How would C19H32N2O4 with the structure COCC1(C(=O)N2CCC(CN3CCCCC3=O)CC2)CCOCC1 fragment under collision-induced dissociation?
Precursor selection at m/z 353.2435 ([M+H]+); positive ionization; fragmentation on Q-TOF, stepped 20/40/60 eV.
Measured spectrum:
67.054 <14> <C5H7+> | 69.070 <5> <C5H9+> | 79.054 <9> <C6H7+> | 97.065 <100> <C6H9O+> | 98.097 <7> <C6H12N+> | 129.091 <11> <C7H13O2+> | 157.086 <10> <C8H13O3+> | 179.155 <38> <C11H19N2+> | 197.165 <9> <C11H21N2O+> | 209.166 <5> <C12H21N2O+> | 321.218 <17> <C18H29N2O3+> | 353.244 <67> <C19H33N2O4+>
CCS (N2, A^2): 183.4
